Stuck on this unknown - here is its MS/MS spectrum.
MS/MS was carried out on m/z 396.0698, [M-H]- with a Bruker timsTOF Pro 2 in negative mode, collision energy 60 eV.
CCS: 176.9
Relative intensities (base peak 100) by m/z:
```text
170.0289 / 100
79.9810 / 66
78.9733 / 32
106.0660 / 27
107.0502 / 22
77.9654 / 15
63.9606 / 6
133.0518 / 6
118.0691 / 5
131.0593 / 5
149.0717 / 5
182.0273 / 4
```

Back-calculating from [M-H]-, 396.0698 + 1.0073 yields a neutral mass of 397.0771 Da.
191 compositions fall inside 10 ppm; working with C16H19N3O5S2 (+1.2 ppm; RDBE 9).
Main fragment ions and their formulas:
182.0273 C8H8NO2S-, loss of C8H10N2O3S
170.0289 C7H8NO2S-, loss of C9H10N2O3S
106.0660 C7H8N-, loss of C9H10N2O5S2
79.9810 H2NO2S-, loss of C16H16N2O3S
78.9733 HNO2S-, loss of C16H17N2O3S
77.9654 NO2S-, loss of C16H18N2O3S
63.9606 O2S-, loss of C16H18N3O3S
Possible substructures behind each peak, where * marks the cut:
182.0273 *Cc1ccc(S(N)(=O)=O)c(C)c1
All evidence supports C16H19N3O5S2 with the connectivity c1cc(C(=O)NCc2ccc(S(N)(=O)=O)c(C)c2)cc(C)c1S(N)(=O)=O.
